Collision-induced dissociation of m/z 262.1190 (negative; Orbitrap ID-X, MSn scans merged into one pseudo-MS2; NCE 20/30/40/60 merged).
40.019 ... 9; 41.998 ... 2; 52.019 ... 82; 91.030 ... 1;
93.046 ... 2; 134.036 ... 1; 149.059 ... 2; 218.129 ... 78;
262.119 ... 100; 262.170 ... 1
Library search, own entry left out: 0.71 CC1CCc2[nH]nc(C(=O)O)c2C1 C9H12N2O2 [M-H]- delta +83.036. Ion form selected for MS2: [M-H]-. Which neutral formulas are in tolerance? C8H18ClN7O (+0.5 ppm), C7H18N7O2P (+1.2 ppm), C8H17F4N3O2 (+2.2 ppm), C13H17N3O3 (-2.7 ppm); 6 CHNOPSFCl formulas within 5 ppm. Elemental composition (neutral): C13H17N3O3. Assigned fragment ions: 218.129 C12H16N3O-, 52.019 C3H2N-, 40.019 C2H2N-. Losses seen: CO2 (carbon dioxide) to 218.129. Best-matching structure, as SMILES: Cc1ccc(C(=O)N2CCCC(C)(C(=O)O)C2)nn1.
